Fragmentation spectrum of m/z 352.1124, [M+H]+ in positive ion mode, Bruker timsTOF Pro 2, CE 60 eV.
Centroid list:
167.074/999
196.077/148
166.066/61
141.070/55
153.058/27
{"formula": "C19H17N3O2S", "smiles": "Cc1c(C(=O)Nc2nc3c(s2)COCC3)cccc1-c1ccccn1"}
